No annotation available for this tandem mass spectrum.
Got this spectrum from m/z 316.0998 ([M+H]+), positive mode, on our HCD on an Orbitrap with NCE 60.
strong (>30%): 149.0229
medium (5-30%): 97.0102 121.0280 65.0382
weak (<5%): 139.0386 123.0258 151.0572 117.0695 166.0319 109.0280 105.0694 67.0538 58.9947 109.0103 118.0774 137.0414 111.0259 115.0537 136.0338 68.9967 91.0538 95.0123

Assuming [M+H]+, subtracting the adduct gives 316.0998 - 1.0073 = 315.0925 Da for the neutral.
Even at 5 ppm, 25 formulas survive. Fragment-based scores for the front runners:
C15H19F2NS2 -0.6 ppm, 91%
C17H17NO3S -1.2 ppm, 100%
C14H18FNO4S -4.9 ppm, 100%
Rather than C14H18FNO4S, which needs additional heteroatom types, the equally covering C17H17NO3S is selected (-1.2 ppm, RDBE 10).
So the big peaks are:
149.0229 C8H5O3+, loss of C9H13NS
123.0258 C7H7S+, loss of C10H11NO3
121.0280 C7H5O2+, loss of C10H13NOS
97.0102 C5H5S+, loss of C12H13NO3
65.0382 C5H5+, loss of C12H13NO3S
Cleaved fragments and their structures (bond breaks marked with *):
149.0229 *C(=O)c1ccc2c(c1)OCO2
121.0280 *c1ccc2c(c1)OCO2
97.0102 *C(*)c1cccs1
The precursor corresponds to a C17H17NO3S species with structure O=C(c1ccc2c(c1)OCO2)N1CCC(c2cccs2)CC1.
